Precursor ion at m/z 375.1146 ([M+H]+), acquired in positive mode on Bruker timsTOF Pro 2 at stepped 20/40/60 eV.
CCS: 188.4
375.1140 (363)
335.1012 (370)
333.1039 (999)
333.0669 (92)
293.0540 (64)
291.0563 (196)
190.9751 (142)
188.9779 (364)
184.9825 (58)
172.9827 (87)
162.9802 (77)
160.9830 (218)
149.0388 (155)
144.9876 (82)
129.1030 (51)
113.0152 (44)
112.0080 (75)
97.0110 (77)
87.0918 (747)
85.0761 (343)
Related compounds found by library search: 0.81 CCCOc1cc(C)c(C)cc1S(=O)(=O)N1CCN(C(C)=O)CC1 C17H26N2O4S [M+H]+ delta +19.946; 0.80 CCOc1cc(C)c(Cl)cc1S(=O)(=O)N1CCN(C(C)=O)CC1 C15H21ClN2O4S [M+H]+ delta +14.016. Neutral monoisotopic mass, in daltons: 374.1067. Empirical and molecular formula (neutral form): C16H23ClN2O4S. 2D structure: CCCOc1cc(C)c(Cl)cc1S(=O)(=O)N1CCN(C(C)=O)CC1. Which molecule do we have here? 1-[4-(5-chloro-4-methyl-2-propoxybenzenesulfonyl)piperazin-1-yl]ethan-1-one.
